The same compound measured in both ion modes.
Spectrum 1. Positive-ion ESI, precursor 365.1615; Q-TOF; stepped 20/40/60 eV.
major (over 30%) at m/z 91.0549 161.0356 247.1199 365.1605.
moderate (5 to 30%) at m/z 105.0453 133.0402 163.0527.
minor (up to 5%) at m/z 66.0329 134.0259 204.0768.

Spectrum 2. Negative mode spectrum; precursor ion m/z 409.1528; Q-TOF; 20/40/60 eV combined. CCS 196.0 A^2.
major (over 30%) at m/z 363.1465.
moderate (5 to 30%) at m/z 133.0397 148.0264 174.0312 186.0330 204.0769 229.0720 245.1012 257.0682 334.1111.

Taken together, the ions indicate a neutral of 364.1542 from 365.1615 as [M+H]+; 364.1546 from 409.1528 as [M+HCOO]-.
1. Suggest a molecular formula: C20H20N4O3
2. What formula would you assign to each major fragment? from the [M+HCOO]- precursor, 363.1465 C20H19N4O3-; 257.0682 C12H9N4O3-; 229.0720 C11H9N4O2-; 204.0769 C10H10N3O2-; 174.0312 C8H4N3O2-
3. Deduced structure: Cc1noc2ncc(C(=O)N3CCN(C(=O)Cc4ccccc4)CC3)cc12
